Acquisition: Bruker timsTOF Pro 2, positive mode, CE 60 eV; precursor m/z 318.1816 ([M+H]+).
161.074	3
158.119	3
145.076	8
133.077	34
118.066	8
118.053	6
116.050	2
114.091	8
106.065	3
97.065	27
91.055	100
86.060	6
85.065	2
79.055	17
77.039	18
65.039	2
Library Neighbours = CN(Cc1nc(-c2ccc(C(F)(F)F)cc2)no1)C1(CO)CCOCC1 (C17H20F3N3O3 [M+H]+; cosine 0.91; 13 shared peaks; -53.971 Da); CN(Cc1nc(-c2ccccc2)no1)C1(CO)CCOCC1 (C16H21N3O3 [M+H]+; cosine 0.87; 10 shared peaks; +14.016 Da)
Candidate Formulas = C17H23N3O3 (+1.2 ppm), C12H23F4N3O2 (+5.3 ppm), C17H23F4N (-7.4 ppm); 22 CHNOPSFCl formulas within 10 ppm
Formula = C17H23N3O3
Rdbe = 8
Smiles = Cc1cccc(-c2noc(CN(C)C3(CO)CCOCC3)n2)c1
